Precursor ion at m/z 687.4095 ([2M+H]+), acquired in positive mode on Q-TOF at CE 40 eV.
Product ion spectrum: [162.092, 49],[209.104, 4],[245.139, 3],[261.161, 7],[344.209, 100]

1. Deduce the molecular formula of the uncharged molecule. C18H25N5O2
2. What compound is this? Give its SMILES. COC1CC(c2nncn2C)N(C(=O)c2cccn2C2CCCC2)C1
